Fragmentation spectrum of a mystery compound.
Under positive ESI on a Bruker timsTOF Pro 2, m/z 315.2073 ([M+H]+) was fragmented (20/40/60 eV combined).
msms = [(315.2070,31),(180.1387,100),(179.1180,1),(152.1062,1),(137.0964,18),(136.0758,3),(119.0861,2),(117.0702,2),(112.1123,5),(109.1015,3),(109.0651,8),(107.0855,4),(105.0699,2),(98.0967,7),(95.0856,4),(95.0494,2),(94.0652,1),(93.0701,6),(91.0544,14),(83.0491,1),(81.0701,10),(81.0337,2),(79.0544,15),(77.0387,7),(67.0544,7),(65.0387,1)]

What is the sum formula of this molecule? C19H26N2O2
Predicted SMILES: CC(CC(=O)Nc1ccccc1)NC1C2CCOC2C12CCC2
